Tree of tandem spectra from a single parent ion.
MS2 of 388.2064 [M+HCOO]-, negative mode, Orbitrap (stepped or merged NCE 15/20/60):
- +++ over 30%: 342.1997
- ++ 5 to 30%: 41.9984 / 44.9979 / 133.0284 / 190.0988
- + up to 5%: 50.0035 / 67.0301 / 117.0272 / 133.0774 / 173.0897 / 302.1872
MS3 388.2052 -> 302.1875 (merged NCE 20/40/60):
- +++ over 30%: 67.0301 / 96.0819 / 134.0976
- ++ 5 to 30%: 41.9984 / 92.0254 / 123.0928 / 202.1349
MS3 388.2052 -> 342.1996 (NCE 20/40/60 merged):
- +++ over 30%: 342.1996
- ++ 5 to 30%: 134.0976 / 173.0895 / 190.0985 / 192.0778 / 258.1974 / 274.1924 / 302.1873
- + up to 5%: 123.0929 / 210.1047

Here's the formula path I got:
C18H28F2N3O4- -(CH4F2O2)-> C17H24N3O2-
C18H28F2N3O4- -(CH2O2)-> C17H26F2N3O2-
1. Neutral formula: C17H27F2N3O2
2. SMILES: C(C(C)C)n1ncc(C(=O)NCC2(O)CCCCCC2)c1C(F)F
